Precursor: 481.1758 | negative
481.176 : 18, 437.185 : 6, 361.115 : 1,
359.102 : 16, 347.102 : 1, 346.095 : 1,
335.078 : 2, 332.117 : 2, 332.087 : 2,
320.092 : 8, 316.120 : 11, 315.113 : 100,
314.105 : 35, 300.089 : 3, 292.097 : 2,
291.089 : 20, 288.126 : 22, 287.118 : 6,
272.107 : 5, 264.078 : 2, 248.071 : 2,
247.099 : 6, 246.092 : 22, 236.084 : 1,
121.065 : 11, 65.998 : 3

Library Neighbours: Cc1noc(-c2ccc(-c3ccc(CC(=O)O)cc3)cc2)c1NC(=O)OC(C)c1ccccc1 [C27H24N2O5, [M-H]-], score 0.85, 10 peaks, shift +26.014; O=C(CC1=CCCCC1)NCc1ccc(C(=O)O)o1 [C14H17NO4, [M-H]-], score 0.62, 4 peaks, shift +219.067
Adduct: [M-H]-
Candidate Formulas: C29H26N2O5 (-2.3 ppm), C17H32ClFN8OS2 (+3.7 ppm), C30H30N2S2 (-4.1 ppm); 161 CHNOPSFCl formulas within 5 ppm
Formula: C29H26N2O5
Fragments: 315.113 C20H15N2O2-, 291.089 C18H13NO3-, 246.092 C17H12NO-
Groups: carboxylic acid; carbamate; benzene ring
Smiles: Cc1noc(-c2ccc(-c3ccc(C4(C(=O)O)CC4)cc3)cc2)c1NC(=O)OC(C)c1ccccc1
Instrument: Orbitrap ID-X
Collision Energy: 20% (normalized)
